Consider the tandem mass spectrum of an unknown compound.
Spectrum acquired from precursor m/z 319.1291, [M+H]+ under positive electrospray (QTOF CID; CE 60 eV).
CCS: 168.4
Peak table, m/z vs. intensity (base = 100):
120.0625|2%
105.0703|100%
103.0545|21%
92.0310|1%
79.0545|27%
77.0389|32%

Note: [M+H]+ assumed; M = 319.1291 - 1.0073 = 318.1218 Da.
Candidates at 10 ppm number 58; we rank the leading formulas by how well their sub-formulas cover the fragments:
C12H14F4N6 +0.7 ppm, 100%
C9H18N8O3S -1.4 ppm, 100%
C14H20F2N2O2S +1.5 ppm, 100%
C11H19ClN6O3 +3.5 ppm, 100%
Coverage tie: C14H20F2N2O2S and C12H14F4N6. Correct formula C14H20F2N2O2S, mass error +1.5 ppm, RDBE 5.
Major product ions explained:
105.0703 C8H9+, loss of C6H12F2N2O2S
103.0545 C8H7+, loss of C6H14F2N2O2S
79.0545 C6H7+, loss of C8H14F2N2O2S
77.0389 C6H5+, loss of C8H16F2N2O2S; phenyl
Portions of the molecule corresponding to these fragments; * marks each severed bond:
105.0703 *Cc1ccccc1C
103.0545 *Cc1ccccc1C
79.0545 *c1ccccc1*
77.0389 *c1ccccc1*
Match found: C14H20F2N2O2S / Cc1ccccc1CS(=O)(=O)N1CCN(CC(F)F)CC1
